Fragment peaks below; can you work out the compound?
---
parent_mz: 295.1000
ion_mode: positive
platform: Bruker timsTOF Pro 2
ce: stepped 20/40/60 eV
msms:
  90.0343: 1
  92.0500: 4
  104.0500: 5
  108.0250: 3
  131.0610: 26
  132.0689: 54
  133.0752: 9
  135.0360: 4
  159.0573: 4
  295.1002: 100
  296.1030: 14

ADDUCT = [M+H]+
FORMULA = C16H11FN4O
SMILES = Cn1cnc2cc(C(=O)Nc3ccc(F)c(C#N)c3)ccc21
NAME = N-(3-cyano-4-fluorophenyl)-1-methyl-1H-1,3-benzodiazole-5-carboxamide
